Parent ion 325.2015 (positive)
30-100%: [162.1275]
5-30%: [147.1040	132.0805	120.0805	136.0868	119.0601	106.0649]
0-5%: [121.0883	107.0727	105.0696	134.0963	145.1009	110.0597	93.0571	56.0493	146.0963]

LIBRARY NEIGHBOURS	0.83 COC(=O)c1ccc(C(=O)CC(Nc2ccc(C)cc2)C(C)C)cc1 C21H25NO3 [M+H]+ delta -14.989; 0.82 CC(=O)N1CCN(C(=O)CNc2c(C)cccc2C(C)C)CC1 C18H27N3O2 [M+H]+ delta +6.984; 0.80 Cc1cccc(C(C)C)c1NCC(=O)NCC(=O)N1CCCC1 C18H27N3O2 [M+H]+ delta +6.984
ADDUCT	[M+H]+
FORMULA	C19H24N4O
PRECURSOR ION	C19H25N4O+
SMILES	CCC(Nc1ccc(C)cc1C)C(=O)NN=Cc1cccc(C)n1
INSTRUMENT	Orbitrap ID-X
COLLISION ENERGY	NCE 60
